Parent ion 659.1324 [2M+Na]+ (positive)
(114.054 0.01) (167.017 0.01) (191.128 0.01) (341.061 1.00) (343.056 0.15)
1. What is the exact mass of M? 318.0708
2. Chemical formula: C12H18N2O4S2
3. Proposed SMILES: CCS(=O)(=O)NCCNC(=O)c1cc2c(s1)CCOC2
4. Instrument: Bruker timsTOF Pro 2
5. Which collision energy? 60 eV
6. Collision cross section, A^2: 243.0
